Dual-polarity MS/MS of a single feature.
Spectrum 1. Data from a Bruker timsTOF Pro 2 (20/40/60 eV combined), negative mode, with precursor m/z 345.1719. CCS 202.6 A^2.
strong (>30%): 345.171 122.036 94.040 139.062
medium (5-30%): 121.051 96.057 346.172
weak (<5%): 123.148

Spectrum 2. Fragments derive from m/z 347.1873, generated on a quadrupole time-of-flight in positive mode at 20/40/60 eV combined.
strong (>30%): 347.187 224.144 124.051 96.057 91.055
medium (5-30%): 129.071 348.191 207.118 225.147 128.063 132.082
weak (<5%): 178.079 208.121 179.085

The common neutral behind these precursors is 346.1792 from 345.1719 as [M-H]-; 346.1800 from 347.1873 as [M+H]+.
1. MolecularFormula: C21H22N4O
2. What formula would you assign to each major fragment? from the [M+H]+ precursor, 224.144 C16H18N+; 129.071 C10H9+; 124.051 C5H6N3O+; 96.057 C4H6N3+; 91.055 C7H7+
3. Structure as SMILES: O=C(CCc1nnc[nH]1)N1CCc2ccccc2C1Cc1ccccc1
